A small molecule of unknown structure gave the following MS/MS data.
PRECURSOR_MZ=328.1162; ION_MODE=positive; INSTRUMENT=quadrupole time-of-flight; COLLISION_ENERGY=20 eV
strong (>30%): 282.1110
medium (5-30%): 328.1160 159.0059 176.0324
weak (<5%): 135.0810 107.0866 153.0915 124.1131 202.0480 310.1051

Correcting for [M+H]+, the parent compound comes out at 328.1162 - 1.0073 = 327.1089 Da.
54 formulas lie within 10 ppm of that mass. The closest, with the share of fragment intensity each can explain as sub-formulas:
C11H14FN7O4 -0.6 ppm, 100%
C16H16F3NO3 +2.1 ppm, 100%
C14H13N7O3 +2.9 ppm, 100%
C18H17NO5 -5.3 ppm, 100%
Equal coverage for C16H16F3NO3 and C14H13N7O3 in the MS/MS; the formula we report is C16H16F3NO3 (+2.1 ppm, RDBE 8).
Product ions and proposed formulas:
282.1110 C15H15F3NO+, loss of formic acid (or H2O + CO) (CH2O2)
176.0324 C7H5F3NO+, loss of C9H12O2
159.0059 C7H2F3O+, loss of C9H15NO2
Product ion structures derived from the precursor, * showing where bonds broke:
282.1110 *C1CC2CCCCC2N1C(=O)c1ccc(F)c(F)c1F
176.0324 *N(*)C(=O)c1ccc(F)c(F)c1F
159.0059 *C(=O)c1ccc(F)c(F)c1F
Here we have 1-(2,3,4-trifluorobenzoyl)-octahydro-1H-indole-2-carboxylic acid, C16H16F3NO3, whose SMILES is O=C(O)C1CC2CCCCC2N1C(=O)c1ccc(F)c(F)c1F.
